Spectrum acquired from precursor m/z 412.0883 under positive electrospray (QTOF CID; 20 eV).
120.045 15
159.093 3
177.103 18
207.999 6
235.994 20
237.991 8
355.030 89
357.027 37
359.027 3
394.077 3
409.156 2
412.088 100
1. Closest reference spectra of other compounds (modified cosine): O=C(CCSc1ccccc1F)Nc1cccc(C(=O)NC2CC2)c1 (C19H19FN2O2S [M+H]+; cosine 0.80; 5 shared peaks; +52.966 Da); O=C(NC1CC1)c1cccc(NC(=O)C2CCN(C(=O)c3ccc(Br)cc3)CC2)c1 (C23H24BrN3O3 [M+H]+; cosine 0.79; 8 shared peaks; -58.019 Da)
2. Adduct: [M+H]+
3. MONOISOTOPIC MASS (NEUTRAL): 411.0808
4. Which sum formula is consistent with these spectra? C21H18ClN3O2S
5. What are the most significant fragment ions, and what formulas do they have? 394.077 C21H17ClN3OS+; 355.030 C18H12ClN2O2S+; 235.994 C11H7ClNOS+; 207.999 C10H7ClNS+; 177.103 C10H13N2O+; 120.045 C7H6NO+
6. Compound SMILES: O=C(Cc1csc(-c2ccccc2Cl)n1)Nc1cccc(C(=O)NC2CC2)c1
